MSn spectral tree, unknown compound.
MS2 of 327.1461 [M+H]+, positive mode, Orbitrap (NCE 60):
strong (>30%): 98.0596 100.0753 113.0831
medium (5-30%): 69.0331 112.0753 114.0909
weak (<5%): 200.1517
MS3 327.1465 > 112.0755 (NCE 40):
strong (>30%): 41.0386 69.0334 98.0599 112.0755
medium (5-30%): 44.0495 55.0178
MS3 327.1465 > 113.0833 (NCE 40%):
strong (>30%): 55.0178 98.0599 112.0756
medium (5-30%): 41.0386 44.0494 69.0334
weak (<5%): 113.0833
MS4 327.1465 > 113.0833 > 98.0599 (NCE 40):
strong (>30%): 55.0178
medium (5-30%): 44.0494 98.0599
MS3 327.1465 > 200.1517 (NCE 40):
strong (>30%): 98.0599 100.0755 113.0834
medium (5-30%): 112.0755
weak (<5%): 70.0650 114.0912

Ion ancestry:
C16H24ClN2O3+ -(C10H14ClNO2)-> C6H10NO+
C16H24ClN2O3+ -(C10H13ClNO2)-> C6H11NO+ -(CH3)-> C5H8NO+
C16H24ClN2O3+ -(C6H4ClO)-> C10H20N2O2+
{"formula": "C16H23ClN2O3", "smiles": "C1COCCN1CCNC(=O)C(C)(C)Oc1ccc(Cl)cc1", "name": "2-(4-chlorophenoxy)-2-methyl-N-(2-morpholin-4-ylethyl)propanamide"}
